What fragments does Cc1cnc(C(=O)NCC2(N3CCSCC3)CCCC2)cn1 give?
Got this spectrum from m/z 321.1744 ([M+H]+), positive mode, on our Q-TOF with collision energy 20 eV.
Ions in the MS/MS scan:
81.0704 16 "C6H9+"
104.0532 41 "C4H10NS+"
121.0401 5 "C6H5N2O+"
138.0665 68 "C6H8N3O+"
150.0666 2 "C7H8N3O+"
218.1289 88 "C12H16N3O+"
321.1745 100 "C16H25N4OS+"
